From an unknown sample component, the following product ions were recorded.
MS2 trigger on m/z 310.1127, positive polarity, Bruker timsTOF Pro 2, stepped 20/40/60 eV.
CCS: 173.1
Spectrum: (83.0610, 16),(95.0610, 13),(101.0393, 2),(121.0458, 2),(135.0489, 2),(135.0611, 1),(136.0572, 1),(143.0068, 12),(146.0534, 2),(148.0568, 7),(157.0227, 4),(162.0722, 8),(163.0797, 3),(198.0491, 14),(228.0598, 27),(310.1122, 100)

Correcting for [M+H]+, the parent compound comes out at 310.1127 - 1.0073 = 309.1054 Da.
10 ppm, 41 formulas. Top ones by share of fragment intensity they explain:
C15H17ClFN3O +3.3 ppm, 100%
C14H17FN3O2P +3.8 ppm, 100%
C13H13F2N5O2 +5.5 ppm, 100%
While C15H17ClFN3O and C13H13F2N5O2 explain an equal share of the peaks, the assignment goes to C15H17ClFN3O (+3.3 ppm, RDBE 8).
How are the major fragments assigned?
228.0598 C11H12ClFNO+, loss of C4H6N2
198.0491 C10H10ClFN+, loss of C5H8N2O
162.0722 C10H9FN+, loss of C5H9ClN2O
143.0068 C7H5ClF+, loss of C8H13N3O
83.0610 C4H7N2+, loss of C11H11ClFNO
Observed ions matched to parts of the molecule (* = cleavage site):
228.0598 *CN1CCOC(c2ccc(F)cc2Cl)C1
143.0068 *C(*)c1ccc(F)cc1Cl
83.0610 *c1cncn1C
Structure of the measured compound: 2-(2-chloro-4-fluorophenyl)-4-[(1-methyl-1H-imidazol-5-yl)methyl]morpholine, C15H17ClFN3O, Cn1cncc1CN1CCOC(c2ccc(F)cc2Cl)C1.
